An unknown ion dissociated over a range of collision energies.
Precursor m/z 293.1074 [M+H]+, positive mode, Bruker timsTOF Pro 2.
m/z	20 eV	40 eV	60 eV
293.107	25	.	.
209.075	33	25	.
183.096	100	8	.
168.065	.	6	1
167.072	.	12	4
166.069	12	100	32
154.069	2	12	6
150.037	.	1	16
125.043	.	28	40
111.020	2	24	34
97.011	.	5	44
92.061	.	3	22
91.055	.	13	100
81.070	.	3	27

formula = C13H16N4O2S
smiles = Cc1nc2c(s1)CCCC2CNC(=O)Nc1ccon1
